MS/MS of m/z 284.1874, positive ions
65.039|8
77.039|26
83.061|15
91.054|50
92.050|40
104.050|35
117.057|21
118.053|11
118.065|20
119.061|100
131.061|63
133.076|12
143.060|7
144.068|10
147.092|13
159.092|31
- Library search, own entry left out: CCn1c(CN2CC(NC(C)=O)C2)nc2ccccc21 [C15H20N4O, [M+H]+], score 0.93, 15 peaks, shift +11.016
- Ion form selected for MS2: [M+H]+
- what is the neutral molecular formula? C16H21N5
- Fragment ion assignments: 159.092 C10H11N2+; 131.061 C8H7N2+; 119.061 C7H7N2+; 92.050 C6H6N+; 77.039 C6H5+
- Which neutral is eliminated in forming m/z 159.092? C6H11N3
- Anything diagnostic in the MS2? 77.039 = phenyl
- Any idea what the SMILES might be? c12ccccc1nc(CNCCn1cc(C)cn1)n2CC
- Instrument: Bruker timsTOF Pro 2
- Energy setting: 60 eV
- CCS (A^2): 166.7
